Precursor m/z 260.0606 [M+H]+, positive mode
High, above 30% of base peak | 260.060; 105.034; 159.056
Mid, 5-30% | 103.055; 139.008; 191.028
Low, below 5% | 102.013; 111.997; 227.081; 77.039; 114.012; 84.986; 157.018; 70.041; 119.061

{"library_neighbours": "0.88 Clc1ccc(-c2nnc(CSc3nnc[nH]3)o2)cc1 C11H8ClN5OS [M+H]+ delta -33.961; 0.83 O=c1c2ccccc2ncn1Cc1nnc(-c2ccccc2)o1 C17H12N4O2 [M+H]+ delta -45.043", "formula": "C11H9N5OS", "diagnostic_ions": "77.039 = phenyl", "smiles": "c1ccc(-c2nnc(CSc3nnc[nH]3)o2)cc1", "instrument": "Bruker timsTOF Pro 2", "collision_energy": "20 eV", "ccs": "156.6"}
